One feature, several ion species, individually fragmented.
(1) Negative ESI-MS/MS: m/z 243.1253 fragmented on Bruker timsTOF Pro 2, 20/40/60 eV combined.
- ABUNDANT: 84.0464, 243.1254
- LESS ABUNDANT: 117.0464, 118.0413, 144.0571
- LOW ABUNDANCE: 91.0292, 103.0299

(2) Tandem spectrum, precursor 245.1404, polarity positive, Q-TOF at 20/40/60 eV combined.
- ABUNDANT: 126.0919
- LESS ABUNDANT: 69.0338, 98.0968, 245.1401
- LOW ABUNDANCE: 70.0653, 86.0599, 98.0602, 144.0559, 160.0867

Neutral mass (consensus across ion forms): 244.1326 from 243.1253 as [M-H]-; 244.1331 from 245.1404 as [M+H]+
1. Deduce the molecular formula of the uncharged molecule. C13H16N4O
2. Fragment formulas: from the [M-H]- precursor, 144.0571 C8H6N3-; 118.0413 C6H4N3-; 117.0464 C7H5N2-; 103.0299 C6H3N2-; 84.0464 C4H6NO-
3. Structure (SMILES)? CC(CN1CCCC1=O)Nc1ccc(C#N)nc1
4. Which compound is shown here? 5-{[1-(2-oxopyrrolidin-1-yl)propan-2-yl]amino}pyridine-2-carbonitrile
